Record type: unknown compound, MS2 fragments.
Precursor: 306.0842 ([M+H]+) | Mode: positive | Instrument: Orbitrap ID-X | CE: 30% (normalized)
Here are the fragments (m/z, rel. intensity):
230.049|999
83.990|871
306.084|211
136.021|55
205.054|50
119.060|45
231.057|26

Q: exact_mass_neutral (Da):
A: 305.0769
Q: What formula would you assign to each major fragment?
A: 230.049 C10H8N5S+
Q: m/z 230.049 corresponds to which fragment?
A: C10H8N5S+
Q: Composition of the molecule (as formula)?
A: C13H15N5S2
Q: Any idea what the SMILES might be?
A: CCCSCc1nnc2sc(-c3ccc(C)nc3)nn12
